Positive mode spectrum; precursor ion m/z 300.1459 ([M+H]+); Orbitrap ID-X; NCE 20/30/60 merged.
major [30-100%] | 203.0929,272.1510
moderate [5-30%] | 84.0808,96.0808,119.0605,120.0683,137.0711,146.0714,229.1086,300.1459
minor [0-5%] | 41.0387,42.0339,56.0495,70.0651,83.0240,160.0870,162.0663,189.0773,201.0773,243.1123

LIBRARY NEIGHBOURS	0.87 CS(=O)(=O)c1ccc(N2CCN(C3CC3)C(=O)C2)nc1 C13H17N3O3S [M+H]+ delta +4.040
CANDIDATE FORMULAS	C12H26FNO2S2 (-0.9 ppm), C15H17N5O2 (+1.3 ppm), C9H23Cl2N7 (-1.9 ppm), C11H22FNO7 (+2.0 ppm), C13H22N3O3P (-4.2 ppm); 12 CHNOPSFCl formulas within 5 ppm
FORMULA	C15H17N5O2
NEUTRAL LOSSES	CO (carbon monoxide) to 272.1510
SMILES	Cc1noc(-c2ccc(N3CCN(C4CC4)C(=O)C3)nc2)n1
